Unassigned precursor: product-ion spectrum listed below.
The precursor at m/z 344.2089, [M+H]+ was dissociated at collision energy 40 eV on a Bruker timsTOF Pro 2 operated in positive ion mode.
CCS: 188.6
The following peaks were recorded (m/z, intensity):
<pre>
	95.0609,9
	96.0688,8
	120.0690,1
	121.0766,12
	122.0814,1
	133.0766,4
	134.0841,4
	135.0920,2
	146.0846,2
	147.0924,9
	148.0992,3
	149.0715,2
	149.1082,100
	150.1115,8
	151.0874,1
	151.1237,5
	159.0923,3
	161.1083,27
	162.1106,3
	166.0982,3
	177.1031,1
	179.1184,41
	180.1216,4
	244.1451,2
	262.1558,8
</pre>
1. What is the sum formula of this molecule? C18H25N5O2
2. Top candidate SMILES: CN(C)c1ccnc(C(=O)NC(c2nccn2C)C2CCOCC2)c1
